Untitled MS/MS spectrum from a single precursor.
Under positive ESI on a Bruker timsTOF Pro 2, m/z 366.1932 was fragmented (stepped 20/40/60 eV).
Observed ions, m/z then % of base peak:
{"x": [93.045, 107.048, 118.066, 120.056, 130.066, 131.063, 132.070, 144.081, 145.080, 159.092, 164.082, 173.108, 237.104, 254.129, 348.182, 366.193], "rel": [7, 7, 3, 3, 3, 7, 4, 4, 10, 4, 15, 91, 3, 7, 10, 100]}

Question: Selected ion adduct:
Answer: [M+H]+
Question: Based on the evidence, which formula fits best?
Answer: C20H23N5O2
Question: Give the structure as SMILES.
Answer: O=C(c1ccnc(N2CCOCC2)n1)N1CCN(C2CC2)c2ccccc21
Question: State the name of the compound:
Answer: 1-cyclopropyl-4-[2-(morpholin-4-yl)pyrimidine-4-carbonyl]-1,2,3,4-tetrahydroquinoxaline
